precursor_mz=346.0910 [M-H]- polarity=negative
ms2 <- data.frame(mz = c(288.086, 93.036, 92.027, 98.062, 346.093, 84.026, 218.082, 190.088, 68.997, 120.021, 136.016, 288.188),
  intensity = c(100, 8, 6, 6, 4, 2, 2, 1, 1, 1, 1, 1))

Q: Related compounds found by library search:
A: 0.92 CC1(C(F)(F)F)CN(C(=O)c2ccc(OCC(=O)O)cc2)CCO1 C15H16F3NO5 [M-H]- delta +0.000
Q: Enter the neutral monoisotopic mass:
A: 347.0981
Q: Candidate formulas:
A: C15H16F3NO5 (+0.6 ppm), C10H20ClF2N5O2S (-3.3 ppm), C13H22ClN5S2 (-6.5 ppm); 87 CHNOPSFCl formulas within 10 ppm
Q: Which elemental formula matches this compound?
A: C15H16F3NO5
Q: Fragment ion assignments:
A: 288.086 C13H13F3NO3-; 98.062 C5H8NO-; 92.027 C6H4O-
Q: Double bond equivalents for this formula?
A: 7
Q: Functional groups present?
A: carboxylic acid, amide, benzene ring, morpholine, trifluoromethyl
Q: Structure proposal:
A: CC1CN(C(=O)c2ccc(OCC(=O)O)cc2)CC(C(F)(F)F)O1
Q: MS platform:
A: Bruker timsTOF Pro 2
Q: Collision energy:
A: stepped 20/40/60 eV
Q: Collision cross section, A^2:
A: 182.0
